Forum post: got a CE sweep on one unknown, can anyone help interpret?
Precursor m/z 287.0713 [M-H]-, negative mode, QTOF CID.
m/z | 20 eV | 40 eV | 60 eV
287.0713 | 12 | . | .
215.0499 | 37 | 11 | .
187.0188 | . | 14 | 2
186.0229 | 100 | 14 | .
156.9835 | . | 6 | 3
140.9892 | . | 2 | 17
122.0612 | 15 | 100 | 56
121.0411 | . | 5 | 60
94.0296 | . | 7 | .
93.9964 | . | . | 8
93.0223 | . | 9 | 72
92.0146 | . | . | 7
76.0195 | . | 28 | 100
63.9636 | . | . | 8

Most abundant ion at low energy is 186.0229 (C7H8NO3S-); at high energy it is 76.0195 (C5H2N-).
fragments	215.0499 C8H11N2O3S-; 187.0188 C6H7N2O3S-; 186.0229 C7H8NO3S-; 140.9892 C5H3NO2S-; 122.0612 C7H8NO-; 93.0223 C5H3NO-; 76.0195 C5H2N-
formula	C11H16N2O5S
smiles	CCOc1ccc(S(=O)(=O)N(C)C(C)C(=O)O)cn1
name	2-(N-methyl-6-ethoxypyridine-3-sulfonamido)propanoic acid
